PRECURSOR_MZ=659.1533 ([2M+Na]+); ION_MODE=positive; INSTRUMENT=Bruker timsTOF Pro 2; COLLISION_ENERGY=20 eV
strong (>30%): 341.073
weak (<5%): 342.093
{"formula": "C13H13F3N2O4", "precursor_ion": "C26H26F6N4NaO8+"}
